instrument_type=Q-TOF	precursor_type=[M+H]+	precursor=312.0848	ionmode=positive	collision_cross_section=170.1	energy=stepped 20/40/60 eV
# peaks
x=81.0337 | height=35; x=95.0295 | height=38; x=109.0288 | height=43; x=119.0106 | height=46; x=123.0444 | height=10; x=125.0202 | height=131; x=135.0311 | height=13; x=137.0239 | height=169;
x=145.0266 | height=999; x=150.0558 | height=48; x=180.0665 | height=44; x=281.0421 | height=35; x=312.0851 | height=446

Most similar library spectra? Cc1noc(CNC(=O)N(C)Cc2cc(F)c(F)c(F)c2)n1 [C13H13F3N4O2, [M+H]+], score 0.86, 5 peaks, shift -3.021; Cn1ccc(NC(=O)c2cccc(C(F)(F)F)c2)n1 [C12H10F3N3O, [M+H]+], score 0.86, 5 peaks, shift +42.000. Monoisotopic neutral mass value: 311.0769. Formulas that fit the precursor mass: C15H12F3NO3 (+1.9 ppm), C7H17ClF3N5OS (-6.2 ppm), C10H19ClN3O4P (-8.5 ppm), C12H16F3NO3S (-8.9 ppm), C13H11F6NO (+9.8 ppm); 62 CHNOPSFCl formulas within 10 ppm. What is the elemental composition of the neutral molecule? C15H12F3NO3. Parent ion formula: C15H13F3NO3+. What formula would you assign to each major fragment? 180.0665 C9H10NO3+; 145.0266 C7H4F3+; 137.0239 C7H5O3+; 125.0202 C7H3F2+; 109.0288 C6H5O2+. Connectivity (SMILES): CN(Cc1cc(F)c(F)c(F)c1)C(=O)c1cc(O)cc(O)c1. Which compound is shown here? 3,5-dihydroxy-N-methyl-N-[(3,4,5-trifluorophenyl)methyl]benzamide.
